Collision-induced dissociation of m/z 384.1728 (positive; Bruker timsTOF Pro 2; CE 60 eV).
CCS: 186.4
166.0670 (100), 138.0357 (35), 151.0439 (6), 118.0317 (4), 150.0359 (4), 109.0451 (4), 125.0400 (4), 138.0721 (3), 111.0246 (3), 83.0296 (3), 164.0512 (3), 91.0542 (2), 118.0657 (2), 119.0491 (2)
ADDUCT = [M+H]+
NEUTRAL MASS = 383.1645
FORMULA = C21H22FN3O3
DIAGNOSTIC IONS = 109.0451 = fluorobenzyl, 91.0542 = benzyl/tropylium
RDBE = 12
SMILES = N1(CC(=O)NCc2cccc(C(=O)NC3CC3)c2)CCOc2cccc(F)c21
